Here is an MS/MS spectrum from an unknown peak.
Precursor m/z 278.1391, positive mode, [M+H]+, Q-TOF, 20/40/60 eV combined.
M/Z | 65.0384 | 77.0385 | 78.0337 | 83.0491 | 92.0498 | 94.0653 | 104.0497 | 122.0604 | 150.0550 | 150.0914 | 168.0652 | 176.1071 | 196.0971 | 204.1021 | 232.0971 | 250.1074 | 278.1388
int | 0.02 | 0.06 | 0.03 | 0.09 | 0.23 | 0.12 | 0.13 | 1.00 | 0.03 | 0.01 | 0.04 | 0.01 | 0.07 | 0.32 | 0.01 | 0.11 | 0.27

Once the [M+H]+ adduct is accounted for, M = 278.1391 - 1.0073 = 277.1318 Da.
15 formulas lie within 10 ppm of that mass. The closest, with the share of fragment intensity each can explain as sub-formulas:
C8H19N7O2S -1.0 ppm, 90%
C15H19NO4 +1.5 ppm, 100%
C13H21F2NOS +2.3 ppm, 78%
C9H20N5O3P +5.2 ppm, 88%
C8H16FN7O3 +7.1 ppm, 88%
With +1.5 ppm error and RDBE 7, C15H19NO4 fits the fragments better than the alternatives.
Going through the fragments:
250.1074 C13H16NO4+, loss of ethylene (C2H4)
204.1021 C12H14NO2+, loss of C3H6O2 (methyl acetate or propionic acid)
122.0604 C7H8NO+, loss of C8H12O3
104.0497 C7H6N+, loss of C8H14O4
94.0653 C6H8N+, loss of C9H12O4
92.0498 C6H6N+, loss of C9H14O4
83.0491 C5H7O+, loss of C10H13NO3
Fragment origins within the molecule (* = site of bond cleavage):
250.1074 *OC(=O)COc1cccc(NC(=O)C2CCC2)c1
204.1021 *COc1cccc(NC(=O)C2CCC2)c1
122.0604 *COc1cccc(N*)c1
94.0653 *Nc1cccc(*)c1
Final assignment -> ethyl 2-(3-cyclobutaneamidophenoxy)acetate, C15H19NO4, CCOC(=O)COc1cccc(NC(=O)C2CCC2)c1
